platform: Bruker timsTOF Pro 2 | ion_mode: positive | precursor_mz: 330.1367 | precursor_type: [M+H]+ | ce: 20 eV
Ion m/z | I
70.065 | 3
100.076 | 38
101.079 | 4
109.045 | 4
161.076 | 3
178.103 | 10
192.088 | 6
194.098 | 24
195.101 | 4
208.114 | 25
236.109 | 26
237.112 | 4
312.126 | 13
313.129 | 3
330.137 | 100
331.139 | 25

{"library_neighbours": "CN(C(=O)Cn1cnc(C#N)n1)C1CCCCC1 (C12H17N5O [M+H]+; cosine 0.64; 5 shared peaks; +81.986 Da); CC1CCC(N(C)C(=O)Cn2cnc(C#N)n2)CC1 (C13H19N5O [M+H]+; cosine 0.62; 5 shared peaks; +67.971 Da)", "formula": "C16H16FN5O2", "precursor_ion": "C16H17FN5O2+", "fragments": "312.126 C16H15FN5O+, 236.109 C13H15FNO2+, 208.114 C12H15FNO+, 194.098 C11H13FNO+, 192.088 C8H10N5O+, 178.103 C11H13FN+, 109.045 C7H6F+, 100.076 C5H10NO+", "smiles": "CC1CN(C(=O)Cn2cnc(C#N)n2)CC(c2ccc(F)cc2)O1"}
